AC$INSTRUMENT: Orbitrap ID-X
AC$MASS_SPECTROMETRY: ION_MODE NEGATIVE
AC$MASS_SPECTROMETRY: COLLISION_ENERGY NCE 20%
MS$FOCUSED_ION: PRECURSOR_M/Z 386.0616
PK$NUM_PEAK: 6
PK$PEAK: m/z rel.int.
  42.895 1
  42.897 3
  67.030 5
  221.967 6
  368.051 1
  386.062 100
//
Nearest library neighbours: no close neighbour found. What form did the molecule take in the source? [M-H]-. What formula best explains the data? C17H18BrN5O. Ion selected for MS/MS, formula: C17H17BrN5O-. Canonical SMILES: OC1CC(Cn2ccnc2)CC1Nc1nccc2c(Br)cncc12.
